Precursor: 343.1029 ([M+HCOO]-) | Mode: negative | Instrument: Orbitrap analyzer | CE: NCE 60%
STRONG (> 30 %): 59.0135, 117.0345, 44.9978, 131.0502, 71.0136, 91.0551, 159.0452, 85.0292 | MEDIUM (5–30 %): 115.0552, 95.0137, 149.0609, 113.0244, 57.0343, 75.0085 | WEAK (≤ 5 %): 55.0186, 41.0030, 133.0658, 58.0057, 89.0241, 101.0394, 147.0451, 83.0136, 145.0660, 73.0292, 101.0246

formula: C14H18O7
precursor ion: C15H19O9-
class: Organic oxygen compounds > Organooxygen compounds > Carbohydrates and carbohydrate conjugates
smiles: O=C(Cc1ccccc1)OC1C(O)OC(CO)C(O)C1O
